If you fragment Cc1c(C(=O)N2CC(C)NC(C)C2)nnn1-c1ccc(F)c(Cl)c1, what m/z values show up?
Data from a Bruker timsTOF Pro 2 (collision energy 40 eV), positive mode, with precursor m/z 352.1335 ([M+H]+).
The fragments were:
≤ 5 %: 113.1078	148.0566	184.0331
5–30 %: 96.0813	149.0645	170.0174	177.0594	182.0177	209.0407	224.0641
> 30 %: 210.0140	212.0280
